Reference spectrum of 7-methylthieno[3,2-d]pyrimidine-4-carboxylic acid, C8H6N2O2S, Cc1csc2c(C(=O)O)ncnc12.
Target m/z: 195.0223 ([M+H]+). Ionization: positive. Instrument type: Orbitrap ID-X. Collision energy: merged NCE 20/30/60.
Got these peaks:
(195.0223) 0.41,
(149.0166) 1.00,
(148.0087) 0.07,
(147.0009) 0.06,
(122.0056) 0.29,
(105.0444) 0.06,
(94.9947) 0.06,
(78.0335) 0.05,
(44.9792) 0.03
